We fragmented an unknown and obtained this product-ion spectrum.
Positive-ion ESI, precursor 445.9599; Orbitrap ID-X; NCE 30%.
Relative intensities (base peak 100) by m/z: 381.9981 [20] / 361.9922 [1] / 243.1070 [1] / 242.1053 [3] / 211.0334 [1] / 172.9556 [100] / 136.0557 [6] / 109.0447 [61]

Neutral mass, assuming [M+H]+: 445.9599 - 1.0073 = 444.9526 Da.
Mass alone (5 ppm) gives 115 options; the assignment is C16H10Cl2FN3O3S2, error +0.4 ppm, RDBE 12.
Subformula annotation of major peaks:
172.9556 C7H3Cl2O+, loss of C9H8FN3O2S2
109.0447 C7H6F+, loss of C9H5Cl2N3O3S2; fluorobenzyl
Fragment-to-structure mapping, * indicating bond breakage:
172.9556 *C(=O)c1ccc(Cl)cc1Cl
109.0447 *Cc1ccccc1F
The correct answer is 2,4-dichloro-N-{5-[(2-fluorobenzyl)sulfonyl]-1,3,4-thiadiazol-2-yl}benzamide, C16H10Cl2FN3O3S2, SMILES O=C(Nc1nnc(S(=O)(=O)Cc2ccccc2F)s1)c1ccc(Cl)cc1Cl.
